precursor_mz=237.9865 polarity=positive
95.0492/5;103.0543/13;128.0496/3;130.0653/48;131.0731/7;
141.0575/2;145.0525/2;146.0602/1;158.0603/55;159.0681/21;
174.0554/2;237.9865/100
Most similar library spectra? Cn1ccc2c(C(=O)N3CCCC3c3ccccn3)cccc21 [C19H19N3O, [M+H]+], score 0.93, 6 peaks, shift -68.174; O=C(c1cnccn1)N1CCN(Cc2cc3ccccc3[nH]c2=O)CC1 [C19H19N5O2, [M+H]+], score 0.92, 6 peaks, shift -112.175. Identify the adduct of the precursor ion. [M+H]+. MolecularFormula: C10H8BrNO. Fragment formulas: 159.0681 C10H9NO+; 158.0603 C10H8NO+; 131.0731 C9H9N+; 130.0653 C9H8N+. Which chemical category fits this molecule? Quinolines and derivatives / Haloquinolines. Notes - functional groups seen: phenol, benzene ring, pyridine, aryl bromide. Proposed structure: Cc1cc(Br)c(O)c2ncccc12. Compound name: Tilbroquinol. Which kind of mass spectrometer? Orbitrap ID-X. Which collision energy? NCE 20/60 merged.
